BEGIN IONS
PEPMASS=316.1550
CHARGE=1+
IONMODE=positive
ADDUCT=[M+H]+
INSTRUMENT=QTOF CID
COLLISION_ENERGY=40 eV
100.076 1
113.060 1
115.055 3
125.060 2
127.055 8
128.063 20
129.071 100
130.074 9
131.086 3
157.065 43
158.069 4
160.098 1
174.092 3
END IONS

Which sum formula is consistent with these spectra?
C18H21NO4
Annotation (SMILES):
O=C(O)CC1(NC(=O)C2C3Cc4ccccc4C32)CCOCC1
